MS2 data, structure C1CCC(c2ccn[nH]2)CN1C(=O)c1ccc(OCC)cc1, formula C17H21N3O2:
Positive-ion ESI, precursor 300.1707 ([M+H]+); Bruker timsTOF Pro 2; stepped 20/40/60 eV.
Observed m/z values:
Mass | I | assignment
149.0603 | 1000 | C9H9O2+
121.0288 | 900 | C7H5O2+
300.1711 | 277 | C17H22N3O2+
93.0335 | 250 | C6H5O+
65.0387 | 43 | C5H5+
178.0980 | 22 | C9H12N3O+
Ion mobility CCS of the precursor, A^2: 172.2
